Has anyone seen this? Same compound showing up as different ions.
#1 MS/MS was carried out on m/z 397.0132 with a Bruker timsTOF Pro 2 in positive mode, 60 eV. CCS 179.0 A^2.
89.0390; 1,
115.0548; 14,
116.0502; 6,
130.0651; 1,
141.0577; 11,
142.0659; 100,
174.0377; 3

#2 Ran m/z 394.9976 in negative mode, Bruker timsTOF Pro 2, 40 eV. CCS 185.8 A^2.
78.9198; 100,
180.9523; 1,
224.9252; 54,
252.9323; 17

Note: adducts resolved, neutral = 396.0059 from 397.0132 as [M+H]+; 396.0049 from 394.9976 as [M-H]-.
FORMULA	C18H13BrN4S
FRAGMENTS	from the [M-H]- precursor, 252.9323 C8H4BrN3S-; 78.9198 Br-
SMILES	Brc1ccccc1-c1nnc(SCc2cccc3cccnc23)[nH]1
